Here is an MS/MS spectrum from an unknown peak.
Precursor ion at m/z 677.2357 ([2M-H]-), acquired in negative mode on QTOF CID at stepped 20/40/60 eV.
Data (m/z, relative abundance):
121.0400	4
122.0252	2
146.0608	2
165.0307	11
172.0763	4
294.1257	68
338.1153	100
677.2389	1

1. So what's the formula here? C18H17N3O4
2. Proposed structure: CC(NC(=O)c1ccc(C(=O)O)nc1)c1ccc2c(c1)CCC(=O)N2
